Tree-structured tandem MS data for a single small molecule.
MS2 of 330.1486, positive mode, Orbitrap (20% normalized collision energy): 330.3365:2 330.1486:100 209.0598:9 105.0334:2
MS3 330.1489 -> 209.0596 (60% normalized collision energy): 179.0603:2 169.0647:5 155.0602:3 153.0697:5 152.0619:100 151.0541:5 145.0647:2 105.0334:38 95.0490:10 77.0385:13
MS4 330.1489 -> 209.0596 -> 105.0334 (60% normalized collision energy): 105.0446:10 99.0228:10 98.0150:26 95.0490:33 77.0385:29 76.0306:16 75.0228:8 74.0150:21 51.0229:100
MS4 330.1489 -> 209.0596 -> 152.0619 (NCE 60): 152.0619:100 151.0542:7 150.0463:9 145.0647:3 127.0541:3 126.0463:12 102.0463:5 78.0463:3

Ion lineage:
C22H20NO2+ -(C8H11N)-> C14H9O2+ -(C7H4O)-> C7H5O+
C22H20NO2+ -(C8H11N)-> C14H9O2+ -(C2HO2)-> C12H8+
Q: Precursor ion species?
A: [M+H]+
Q: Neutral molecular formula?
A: C22H19NO2
Q: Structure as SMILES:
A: CCc1ccccc1NC(=O)c1ccc(C(=O)c2ccccc2)cc1
